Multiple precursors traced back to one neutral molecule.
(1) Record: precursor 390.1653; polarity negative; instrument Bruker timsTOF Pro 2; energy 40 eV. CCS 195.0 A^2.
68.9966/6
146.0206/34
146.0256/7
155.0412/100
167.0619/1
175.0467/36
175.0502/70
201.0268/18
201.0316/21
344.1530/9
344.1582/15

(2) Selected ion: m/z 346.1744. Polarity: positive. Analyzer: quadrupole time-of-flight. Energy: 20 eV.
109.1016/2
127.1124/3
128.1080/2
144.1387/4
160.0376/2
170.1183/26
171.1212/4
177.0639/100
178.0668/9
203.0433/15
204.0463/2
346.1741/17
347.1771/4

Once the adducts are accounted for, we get 345.1671 from 390.1653 as [M+HCOO]-, 345.1671 from 346.1744 as [M+H]+.
Question: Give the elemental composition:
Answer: C16H22F3N3O2
Question: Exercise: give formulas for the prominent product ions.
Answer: from the [M+HCOO]- precursor, 344.1582 C16H21F3N3O2-; 155.0412 C7H5F2N2-; 68.9966 CF3-
Question: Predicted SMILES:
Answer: CC1(C)CC(CNC(=O)NCc2cccc(C(F)(F)F)n2)CCO1
